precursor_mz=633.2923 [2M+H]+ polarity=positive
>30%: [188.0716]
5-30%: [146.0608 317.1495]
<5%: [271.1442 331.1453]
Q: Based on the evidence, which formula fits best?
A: C17H20N2O4
Q: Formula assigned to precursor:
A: C34H41N4O8+
Q: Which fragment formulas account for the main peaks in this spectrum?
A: 317.1495 C17H21N2O4+; 188.0716 C11H10NO2+; 146.0608 C9H8NO+
Q: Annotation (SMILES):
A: CC(=O)N1CCc2cc(C(=O)N3CCC(C)(C(=O)O)C3)ccc21
Q: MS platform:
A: Bruker timsTOF Pro 2
Q: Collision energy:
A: 60 eV
Q: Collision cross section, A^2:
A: 234.7
